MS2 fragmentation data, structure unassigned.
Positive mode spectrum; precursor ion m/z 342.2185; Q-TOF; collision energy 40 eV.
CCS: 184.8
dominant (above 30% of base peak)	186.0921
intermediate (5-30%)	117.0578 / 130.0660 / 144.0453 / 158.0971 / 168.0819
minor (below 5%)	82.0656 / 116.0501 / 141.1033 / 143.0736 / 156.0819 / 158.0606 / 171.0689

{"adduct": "[M+H]+", "neutral_mass": "341.2103", "precursor_ion": "C20H28N3O2+", "fragments": "186.0921 C12H12NO+; 158.0971 C11H12N+; 117.0578 C8H7N+", "formula": "C20H27N3O2", "rdbe": "9", "groups": "amide, benzene ring, indole, pyrrolidine", "smiles": "CCCn1c(C(=O)N(C)CC2CCN(C(C)=O)C2)cc2ccccc21"}
